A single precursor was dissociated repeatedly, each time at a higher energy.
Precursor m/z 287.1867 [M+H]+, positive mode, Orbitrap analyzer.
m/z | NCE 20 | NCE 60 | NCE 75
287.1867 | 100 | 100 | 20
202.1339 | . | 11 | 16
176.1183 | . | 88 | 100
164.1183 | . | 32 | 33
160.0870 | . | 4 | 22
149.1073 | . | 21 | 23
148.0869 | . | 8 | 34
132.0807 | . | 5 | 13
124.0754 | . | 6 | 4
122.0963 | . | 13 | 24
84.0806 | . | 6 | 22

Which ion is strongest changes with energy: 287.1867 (C16H23N4O+) at the low end, 176.1183 (C10H14N3+) at the high end.
{"fragments": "202.1339 C12H16N3+, 176.1183 C10H14N3+, 164.1183 C9H14N3+, 160.0870 C9H10N3+, 149.1073 C9H13N2+, 148.0869 C8H10N3+, 132.0807 C9H10N+, 84.0806 C5H10N+", "formula": "C16H22N4O", "smiles": "O=C1CC2(CCN(c3ncnc4c3CCCCC4)C2)CN1"}
